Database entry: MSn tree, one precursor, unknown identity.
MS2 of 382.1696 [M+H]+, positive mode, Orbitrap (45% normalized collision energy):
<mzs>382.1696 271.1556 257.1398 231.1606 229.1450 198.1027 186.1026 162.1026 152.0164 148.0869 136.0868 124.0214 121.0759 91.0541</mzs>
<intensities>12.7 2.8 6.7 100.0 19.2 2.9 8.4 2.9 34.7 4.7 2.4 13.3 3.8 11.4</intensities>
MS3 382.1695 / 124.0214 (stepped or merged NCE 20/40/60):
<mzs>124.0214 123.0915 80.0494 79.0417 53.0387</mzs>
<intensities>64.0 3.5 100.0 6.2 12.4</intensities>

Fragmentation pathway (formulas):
C20H24N5OS+, minus C14H18N4O gives C6H6NS+
{"formula": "C20H23N5OS", "smiles": "O=C(CSc1ccncc1)N1CC2CN(c3ccc(C4CC4)nn3)CC2C1"}
